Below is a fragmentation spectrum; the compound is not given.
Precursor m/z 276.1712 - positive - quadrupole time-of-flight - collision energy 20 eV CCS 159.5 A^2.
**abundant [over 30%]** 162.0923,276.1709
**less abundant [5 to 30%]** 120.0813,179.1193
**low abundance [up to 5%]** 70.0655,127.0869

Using [M+H]+, the arithmetic 276.1712 - 1.0073 gives 275.1639 Da for M.
Accurate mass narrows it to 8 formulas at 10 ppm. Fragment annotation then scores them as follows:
C8H21N9S -0.5 ppm, 29%
C15H21N3O2 +2.0 ppm, 100%
C13H26NO3P -4.0 ppm, 8%
C10H22ClN7 +5.1 ppm, 81%
C8H18FN9O +7.6 ppm, 100%
Tied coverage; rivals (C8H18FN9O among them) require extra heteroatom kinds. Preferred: C15H21N3O2, +2.0 ppm, RDBE 7.
Peak-by-peak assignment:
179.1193 C10H15N2O+, loss of C5H7NO
162.0923 C10H12NO+, loss of C5H10N2O
120.0813 C8H10N+, loss of C7H12N2O2
70.0655 C4H8N+, loss of C11H14N2O2; pyrrolinium (proline/pyrrolidine immonium)
Structure: CC(=O)N(C)c1ccc(CNC(=O)C2CCCN2)cc1 (C15H21N3O2).
